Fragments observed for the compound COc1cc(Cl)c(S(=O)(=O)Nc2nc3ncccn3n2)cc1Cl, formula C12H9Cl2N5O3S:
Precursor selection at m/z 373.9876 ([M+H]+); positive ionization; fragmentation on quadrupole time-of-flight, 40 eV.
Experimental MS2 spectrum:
106.040|84 / 134.046|169 C5H4N5+ / 135.054|999 / 174.971|30 C7H5Cl2O+ / 175.979|93 / 190.966|28 / 198.009|118 / 214.977|101 / 258.017|44 / 260.033|44 / 273.041|76 / 373.987|25 C12H10Cl2N5O3S+
CCS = 178.9
